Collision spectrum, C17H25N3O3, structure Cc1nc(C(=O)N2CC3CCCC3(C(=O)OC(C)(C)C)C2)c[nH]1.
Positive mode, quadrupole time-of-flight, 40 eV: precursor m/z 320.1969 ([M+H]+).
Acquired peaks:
> 109.0401 : 100.0% C5H5N2O+
> 110.0967 : 47.7% C7H12N+
> 156.1024 : 31.2% C8H14NO2+
> 138.0917 : 28.2% C8H12NO+
> 218.1290 : 17.1% C12H16N3O+
> 264.1344 : 7.1% C13H18N3O3+
> 127.0506 : 3.5%
> 81.0447 : 3.3% C4H5N2+
Ion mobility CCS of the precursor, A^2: 179.9
